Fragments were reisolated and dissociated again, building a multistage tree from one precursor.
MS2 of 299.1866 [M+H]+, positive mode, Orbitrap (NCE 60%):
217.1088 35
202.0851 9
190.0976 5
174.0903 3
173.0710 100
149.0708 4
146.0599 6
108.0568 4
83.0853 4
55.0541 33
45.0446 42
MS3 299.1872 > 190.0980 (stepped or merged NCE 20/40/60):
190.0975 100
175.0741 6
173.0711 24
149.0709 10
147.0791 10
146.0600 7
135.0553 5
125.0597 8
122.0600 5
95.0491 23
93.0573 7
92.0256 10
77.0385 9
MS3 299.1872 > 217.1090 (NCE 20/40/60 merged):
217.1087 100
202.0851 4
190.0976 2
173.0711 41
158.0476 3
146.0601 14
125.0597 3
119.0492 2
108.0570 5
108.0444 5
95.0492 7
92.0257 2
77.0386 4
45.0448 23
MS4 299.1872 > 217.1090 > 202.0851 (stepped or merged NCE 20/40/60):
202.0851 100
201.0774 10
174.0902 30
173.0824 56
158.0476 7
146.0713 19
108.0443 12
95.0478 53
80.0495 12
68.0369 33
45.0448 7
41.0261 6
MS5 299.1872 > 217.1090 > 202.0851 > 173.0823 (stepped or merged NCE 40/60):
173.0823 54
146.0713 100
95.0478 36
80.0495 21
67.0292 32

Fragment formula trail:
C17H23N4O+ -(C6H10)-> C11H13N4O+ -(CH3)-> C10H10N4O+ -(CHO)-> C9H9N4+
{"formula": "C17H22N4O", "smiles": "COc1ccc(Nc2cc(NC3CCCCC3)ncn2)cc1", "name": "VUT-MK142"}
